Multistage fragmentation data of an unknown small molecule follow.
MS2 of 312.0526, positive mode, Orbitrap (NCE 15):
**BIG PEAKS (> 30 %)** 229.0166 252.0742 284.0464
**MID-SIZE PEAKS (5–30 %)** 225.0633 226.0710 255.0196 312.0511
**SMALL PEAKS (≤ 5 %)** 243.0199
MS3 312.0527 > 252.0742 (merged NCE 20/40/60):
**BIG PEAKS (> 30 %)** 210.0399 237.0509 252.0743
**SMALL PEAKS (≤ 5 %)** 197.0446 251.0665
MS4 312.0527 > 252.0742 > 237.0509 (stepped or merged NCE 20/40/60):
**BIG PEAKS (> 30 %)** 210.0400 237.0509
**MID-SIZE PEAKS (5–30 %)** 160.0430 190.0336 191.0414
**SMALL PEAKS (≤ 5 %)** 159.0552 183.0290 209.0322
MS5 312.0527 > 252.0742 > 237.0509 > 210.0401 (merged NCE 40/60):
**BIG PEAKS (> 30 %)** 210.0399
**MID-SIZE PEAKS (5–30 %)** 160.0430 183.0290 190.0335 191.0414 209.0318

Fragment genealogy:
C12H9F3N5S+ -(N2S)-> C12H9F3N3+ -(CH3)-> C11H6F3N3+ -(CHN)-> C10H5F3N2+
Question: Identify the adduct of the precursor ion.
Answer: [M+H]+
Question: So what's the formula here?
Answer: C12H8F3N5S
Question: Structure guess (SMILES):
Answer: Cn1nnnc1Sc1ccnc2cc(C(F)(F)F)ccc12
